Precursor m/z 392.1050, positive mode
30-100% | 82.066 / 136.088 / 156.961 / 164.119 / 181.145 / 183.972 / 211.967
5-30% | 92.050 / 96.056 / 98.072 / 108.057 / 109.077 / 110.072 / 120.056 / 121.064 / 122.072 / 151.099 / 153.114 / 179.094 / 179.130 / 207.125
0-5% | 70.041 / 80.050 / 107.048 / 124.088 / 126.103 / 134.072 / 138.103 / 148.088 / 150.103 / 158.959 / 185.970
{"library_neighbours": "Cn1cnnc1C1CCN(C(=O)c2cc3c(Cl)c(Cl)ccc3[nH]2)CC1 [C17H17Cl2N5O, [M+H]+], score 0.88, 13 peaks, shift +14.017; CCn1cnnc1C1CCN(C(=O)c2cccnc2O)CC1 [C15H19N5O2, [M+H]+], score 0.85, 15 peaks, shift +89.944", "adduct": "[M+H]+", "candidate_formulas": "C18H19Cl2N5O (+2.7 ppm), C13H13N9O6 (-3.0 ppm), C17H20ClF2NO5 (-5.3 ppm), C13H16ClF6N5 (-5.4 ppm), C18H15F6NO2 (-7.6 ppm); 158 CHNOPSFCl formulas within 10 ppm", "formula": "C18H19Cl2N5O", "fragments": "211.967 C9H4Cl2NO+, 183.972 C8H4Cl2N+, 181.145 C9H17N4+", "rdbe": "11", "smiles": "CCn1cnnc1C1CCN(C(=O)c2cc3c(Cl)c(Cl)ccc3[nH]2)CC1", "instrument": "Bruker timsTOF Pro 2", "collision_energy": "60 eV", "ccs": "195.2"}
